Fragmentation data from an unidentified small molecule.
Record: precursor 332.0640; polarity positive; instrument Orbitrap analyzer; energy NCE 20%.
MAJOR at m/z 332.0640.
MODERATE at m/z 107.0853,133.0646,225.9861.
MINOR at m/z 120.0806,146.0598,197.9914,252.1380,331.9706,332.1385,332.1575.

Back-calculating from [M+H]+, 332.0640 - 1.0073 yields a neutral mass of 331.0567 Da.
Allowing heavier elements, C17H18BrNO fits at -1.4 ppm (RDBE 9).
So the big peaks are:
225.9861 C9H9BrNO+, loss of C8H10
133.0646 C9H9O+, loss of C8H10BrN
107.0853 C8H11+, loss of C9H8BrNO
Fragment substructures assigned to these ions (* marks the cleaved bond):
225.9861 *C(=O)Nc1c(C)cc(Br)cc1C
133.0646 *C(=O)c1cc(C)cc(C)c1
107.0853 *c1cc(C)cc(C)c1
Output: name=N-(4-bromo-2,6-dimethylphenyl)-3,5-dimethylbenzamide; formula=C17H18BrNO; smiles=Cc1cc(C)cc(C(=O)Nc2c(C)cc(Br)cc2C)c1
